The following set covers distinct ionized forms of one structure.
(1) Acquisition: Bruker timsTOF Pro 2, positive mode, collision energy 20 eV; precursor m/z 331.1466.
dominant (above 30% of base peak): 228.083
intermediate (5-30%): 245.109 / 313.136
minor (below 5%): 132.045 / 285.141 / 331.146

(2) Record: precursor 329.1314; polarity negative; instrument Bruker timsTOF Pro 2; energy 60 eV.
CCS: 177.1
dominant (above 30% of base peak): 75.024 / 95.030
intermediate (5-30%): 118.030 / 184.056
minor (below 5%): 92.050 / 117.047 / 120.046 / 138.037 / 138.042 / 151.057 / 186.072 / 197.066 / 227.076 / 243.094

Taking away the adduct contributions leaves 330.1393 from 331.1466 as [M+H]+; 330.1387 from 329.1314 as [M-H]-.
FORMULA: C18H19FN2O3
FRAGMENTS: from the [M-H]- precursor, 243.094 C14H12FN2O-, 184.056 C12H7FN-, 138.037 C7H5FNO-, 95.030 C6H4F-, 75.024 C6H3-
SMILES: C(NC(=O)C(C)(C)O)c1cccc(NC(=O)c2cccc(F)c2)c1
